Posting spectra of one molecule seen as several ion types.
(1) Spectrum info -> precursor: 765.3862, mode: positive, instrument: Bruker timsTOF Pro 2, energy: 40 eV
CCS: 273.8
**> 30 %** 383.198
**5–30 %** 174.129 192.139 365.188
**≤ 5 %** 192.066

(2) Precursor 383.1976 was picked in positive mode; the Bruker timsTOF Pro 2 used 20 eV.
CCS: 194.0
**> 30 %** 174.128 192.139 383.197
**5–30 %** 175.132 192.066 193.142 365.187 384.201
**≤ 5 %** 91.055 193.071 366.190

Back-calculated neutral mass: 382.1895 from 765.3862 as [2M+H]+; 382.1903 from 383.1976 as [M+H]+.
{"formula": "C22H26N2O4", "fragments": "from the [2M+H]+ precursor, 383.198 C22H27N2O4+, 192.139 C12H18NO+, 174.129 C12H16N+", "smiles": "CCC(=O)Nc1ccc(O)c(C(=O)N2CCCC(CO)(c3ccccc3)C2)c1", "name": "N-{4-hydroxy-3-[3-(hydroxymethyl)-3-phenylpiperidine-1-carbonyl]phenyl}propanamide"}
